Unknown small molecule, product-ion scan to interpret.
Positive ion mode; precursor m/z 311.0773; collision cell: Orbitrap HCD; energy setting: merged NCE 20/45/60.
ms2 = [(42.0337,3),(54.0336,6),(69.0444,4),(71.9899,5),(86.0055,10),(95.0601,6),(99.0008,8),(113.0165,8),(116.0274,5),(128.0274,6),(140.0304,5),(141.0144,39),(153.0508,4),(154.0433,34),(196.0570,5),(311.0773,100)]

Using [M+H]+, the arithmetic 311.0773 - 1.0073 gives 310.0700 Da for M.
33 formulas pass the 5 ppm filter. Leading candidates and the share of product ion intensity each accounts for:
C13H12F2N4OS +0.1 ppm, 100%
C11H14F3N2O3P +2.0 ppm, 97%
C10H13F3N4O2S -3.6 ppm, 100%
C10H19ClN4OS2 +3.7 ppm, 97%
Equal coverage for C13H12F2N4OS and C10H13F3N4O2S in the MS/MS; the formula we report is C13H12F2N4OS (+0.1 ppm, RDBE 9).
Interpreting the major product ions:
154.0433 C6H8N3S+, loss of C7H5F2NO
141.0144 C7H3F2O+, loss of C6H10N4S
128.0274 C4H6N3S+, loss of C9H7F2NO
113.0165 C4H5N2S+, loss of C9H8F2N2O
99.0008 C3H3N2S+, loss of C10H10F2N2O
Portions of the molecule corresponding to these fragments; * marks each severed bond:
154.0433 *C1CN(c2nnc(C)s2)C1
141.0144 *C(=O)c1c(F)cccc1F
99.0008 *c1nnc(C)s1
We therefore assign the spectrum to Cc1nnc(N2CC(NC(=O)c3c(F)cccc3F)C2)s1, a compound of formula C13H12F2N4OS.
